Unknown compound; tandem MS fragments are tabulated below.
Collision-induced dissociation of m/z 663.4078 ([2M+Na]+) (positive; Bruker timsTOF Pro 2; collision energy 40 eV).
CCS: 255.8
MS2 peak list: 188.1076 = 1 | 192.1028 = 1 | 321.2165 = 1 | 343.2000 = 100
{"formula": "C18H28N2O3", "smiles": "COC1CCC(NC(=O)N2CCCCCC2c2ccco2)CC1"}
